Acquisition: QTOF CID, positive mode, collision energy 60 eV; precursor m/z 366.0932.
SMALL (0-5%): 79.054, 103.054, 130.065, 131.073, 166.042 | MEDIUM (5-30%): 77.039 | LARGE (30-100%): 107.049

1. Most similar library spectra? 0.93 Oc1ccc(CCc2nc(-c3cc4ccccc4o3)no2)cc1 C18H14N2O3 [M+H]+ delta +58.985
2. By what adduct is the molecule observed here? [M+H]+
3. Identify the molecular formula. C18H20ClNO3S
4. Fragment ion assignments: 107.049 C7H7O+; 79.054 C6H7+; 77.039 C6H5+
5. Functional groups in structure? sulfone; tertiary amine; benzene ring; morpholine; aryl chloride
6. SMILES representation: CS(=O)(=O)c1ccc(CN2CCOC(c3ccc(Cl)cc3)C2)cc1
